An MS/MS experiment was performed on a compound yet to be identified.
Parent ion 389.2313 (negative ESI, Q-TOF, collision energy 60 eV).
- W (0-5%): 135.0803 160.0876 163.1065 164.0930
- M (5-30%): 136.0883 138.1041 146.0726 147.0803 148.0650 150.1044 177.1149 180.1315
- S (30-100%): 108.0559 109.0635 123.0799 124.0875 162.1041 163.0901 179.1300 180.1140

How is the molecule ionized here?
[M+HCOO]-
Candidate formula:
C18H28N6O
Identify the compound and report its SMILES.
Cc1nn(C)c(C)c1CCC(=O)NC1CCc2nnc(C(C)C)n2C1
